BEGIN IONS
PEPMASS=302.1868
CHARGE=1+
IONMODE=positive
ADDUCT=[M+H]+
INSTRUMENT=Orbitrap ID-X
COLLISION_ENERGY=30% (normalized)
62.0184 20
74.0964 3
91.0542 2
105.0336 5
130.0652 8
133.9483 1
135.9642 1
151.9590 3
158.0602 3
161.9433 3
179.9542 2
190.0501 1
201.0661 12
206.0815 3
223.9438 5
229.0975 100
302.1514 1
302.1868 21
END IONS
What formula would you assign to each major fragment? 229.0975 C13H13N2O2+; 201.0661 C11H9N2O2+; 130.0652 C9H8N+
Which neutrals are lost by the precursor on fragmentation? C4H11N (diethylamine) to 229.0975
Predicted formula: C17H23N3O2
From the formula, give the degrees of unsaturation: 8
What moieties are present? amide, tertiary amine, benzene ring
Compound: N-[3-(diethylamino)propyl]-5-phenyl-3-isoxazolecarboxamide
Can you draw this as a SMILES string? CCN(CC)CCCNC(=O)c1cc(-c2ccccc2)on1
